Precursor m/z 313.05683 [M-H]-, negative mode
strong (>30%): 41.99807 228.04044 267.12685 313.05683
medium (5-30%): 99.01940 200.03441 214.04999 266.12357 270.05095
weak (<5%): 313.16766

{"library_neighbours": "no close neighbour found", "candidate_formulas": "C9H10F4N4O4 (+0.9 ppm), C8H19N4O3PS2 (+1.6 ppm), C14H13ClF2N2O2 (+2.4 ppm), C14H10N4O5 (-3.2 ppm), C18H10N4S (+4.7 ppm); 33 CHNOPSFCl formulas within 5 ppm", "formula": "C14H10N4O5", "fragments": "270.05095 C13H8N3O4-; 228.04044 C11H6N3O3-; 200.03441 C11H6NO3-; 99.01940 C3H3N2O2-; 41.99807 CNO-", "neutral_losses": "CHNO (isocyanic acid) to 270.05095", "smiles": "O=C1CN(N=Cc2ccc(-c3ccc([N+](=O)[O-])cc3)o2)C(=O)N1", "name": "dantrolene", "instrument": "Orbitrap ID-X", "collision_energy": "NCE 20"}
